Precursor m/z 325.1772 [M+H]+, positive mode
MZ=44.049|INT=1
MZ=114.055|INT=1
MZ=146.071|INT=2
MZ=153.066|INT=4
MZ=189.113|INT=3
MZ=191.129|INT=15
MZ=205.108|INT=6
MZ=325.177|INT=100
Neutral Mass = 324.1699
Candidate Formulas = C17H20N6O (+0.2 ppm), C19H23F3O (-0.5 ppm), C15H29ClO5 (-1.3 ppm), C9H24N8O3S (+2.2 ppm); 20 CHNOPSFCl formulas within 5 ppm
Formula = C17H20N6O
Smiles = O=C(c1cc(C2CC2)[nH]n1)N1CC2CN(c3ncccn3)CC2C1
Instrument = Orbitrap ID-X
Collision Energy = NCE 20
